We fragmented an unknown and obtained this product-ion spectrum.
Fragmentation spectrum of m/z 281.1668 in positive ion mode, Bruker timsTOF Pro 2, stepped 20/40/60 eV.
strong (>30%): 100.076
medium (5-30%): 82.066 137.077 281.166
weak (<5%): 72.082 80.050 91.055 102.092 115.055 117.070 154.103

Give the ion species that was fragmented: [M+H]+. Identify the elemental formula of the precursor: C15H22FN2O2+. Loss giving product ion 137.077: C6H12N2O2. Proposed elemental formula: C15H21FN2O2. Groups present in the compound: amide; secondary amine; benzene ring; morpholine; aryl fluoride. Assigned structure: Cc1cc(F)ccc1CCNC(=O)C1NCCOC1C.
